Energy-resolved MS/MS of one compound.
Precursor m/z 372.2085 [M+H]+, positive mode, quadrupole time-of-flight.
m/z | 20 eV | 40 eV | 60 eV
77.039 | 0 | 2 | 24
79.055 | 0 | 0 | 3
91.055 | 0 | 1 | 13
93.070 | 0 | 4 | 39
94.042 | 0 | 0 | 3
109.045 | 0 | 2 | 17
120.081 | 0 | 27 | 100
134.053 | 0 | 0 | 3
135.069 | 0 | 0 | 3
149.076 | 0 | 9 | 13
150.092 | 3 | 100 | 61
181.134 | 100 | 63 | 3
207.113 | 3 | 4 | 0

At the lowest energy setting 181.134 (C10H17N2O+) is the base peak; at the highest, 120.081 (C8H10N+) is.
Elemental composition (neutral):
C21H26FN3O2
What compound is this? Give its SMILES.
COc1c(C)cnc(CN(C)C(=O)NC2CCCc3ccc(F)cc32)c1C
